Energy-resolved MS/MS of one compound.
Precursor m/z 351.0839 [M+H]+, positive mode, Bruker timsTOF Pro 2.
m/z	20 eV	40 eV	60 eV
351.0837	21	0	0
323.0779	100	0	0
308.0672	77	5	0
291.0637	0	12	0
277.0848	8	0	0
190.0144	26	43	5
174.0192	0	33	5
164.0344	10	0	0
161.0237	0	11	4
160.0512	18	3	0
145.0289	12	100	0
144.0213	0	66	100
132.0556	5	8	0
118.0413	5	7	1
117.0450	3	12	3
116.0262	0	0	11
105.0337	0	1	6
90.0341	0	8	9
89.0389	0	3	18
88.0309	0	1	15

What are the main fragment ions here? 190.0144 C9H4NO4+; 174.0192 C9H4NO3+; 164.0344 C8H6NO3+; 145.0289 C9H5O2+; 89.0389 C7H5+; 88.0309 C7H4+
What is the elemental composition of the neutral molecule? C16H10N6O4
Give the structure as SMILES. O=C(Nc1cccc(-c2nnn[nH]2)c1)c1cc2cc([N+](=O)[O-])ccc2o1
What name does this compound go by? 5-nitro-N-[3-(1H-1,2,3,4-tetrazol-5-yl)phenyl]-1-benzofuran-2-carboxamide
